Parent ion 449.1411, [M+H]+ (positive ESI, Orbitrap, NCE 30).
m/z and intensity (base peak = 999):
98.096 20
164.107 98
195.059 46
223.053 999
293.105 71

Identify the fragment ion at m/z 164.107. C10H14NO+. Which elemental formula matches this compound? C21H25ClN4O3S. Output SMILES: Cc1nc2n(c(=O)c1C)C(CC(=O)N1CCC(COc3ccncc3Cl)CC1)CS2.
